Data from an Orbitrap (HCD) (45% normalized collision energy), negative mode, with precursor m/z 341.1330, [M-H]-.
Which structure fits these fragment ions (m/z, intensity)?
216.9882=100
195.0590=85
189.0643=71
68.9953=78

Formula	C19H22N2O2S
Smiles	CSc1cccc(NC(=O)CN2CCc3ccc(O)cc3CC2)c1
